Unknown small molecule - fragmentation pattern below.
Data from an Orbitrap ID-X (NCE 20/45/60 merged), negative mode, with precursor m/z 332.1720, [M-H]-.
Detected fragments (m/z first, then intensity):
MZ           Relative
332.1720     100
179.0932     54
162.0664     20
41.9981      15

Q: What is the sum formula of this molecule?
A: C16H23N5O3
Q: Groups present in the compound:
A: amide, lactam, pyrrolidine
Q: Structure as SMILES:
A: O=C(CN1CCCCCC1=O)NC1CCN(c2ncc[nH]c2=O)C1
